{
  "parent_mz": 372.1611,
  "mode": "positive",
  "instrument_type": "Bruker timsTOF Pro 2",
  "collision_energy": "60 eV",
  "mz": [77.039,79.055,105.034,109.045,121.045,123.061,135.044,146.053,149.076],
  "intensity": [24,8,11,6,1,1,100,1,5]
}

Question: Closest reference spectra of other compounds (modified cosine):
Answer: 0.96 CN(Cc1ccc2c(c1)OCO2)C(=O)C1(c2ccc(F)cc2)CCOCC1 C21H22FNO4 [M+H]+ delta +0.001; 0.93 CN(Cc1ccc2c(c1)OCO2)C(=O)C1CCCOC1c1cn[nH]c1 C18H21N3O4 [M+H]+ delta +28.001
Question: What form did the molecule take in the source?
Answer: [M+H]+
Question: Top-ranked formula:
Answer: C21H22FNO4
Question: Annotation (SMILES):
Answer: CN(Cc1ccc2c(c1)OCO2)C(=O)C1(c2cccc(F)c2)CCOCC1
